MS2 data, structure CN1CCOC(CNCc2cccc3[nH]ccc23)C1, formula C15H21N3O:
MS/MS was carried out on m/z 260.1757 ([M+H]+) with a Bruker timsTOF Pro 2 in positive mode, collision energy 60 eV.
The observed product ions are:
77.0388 <0.45> C6H5+; 78.0341 <0.03> C5H4N+; 102.0468 <0.04>; 103.0546 <0.48>; 128.0494 <0.06> C9H6N+; 130.0658 <1.00> C9H8N+
CCS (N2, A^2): 157.2
